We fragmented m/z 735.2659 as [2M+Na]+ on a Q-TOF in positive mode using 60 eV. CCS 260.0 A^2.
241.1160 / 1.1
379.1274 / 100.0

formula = C19H20N2O5
smiles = COc1ccc(NC(C)=O)cc1NC(=O)Cc1ccc2c(c1)OCCO2
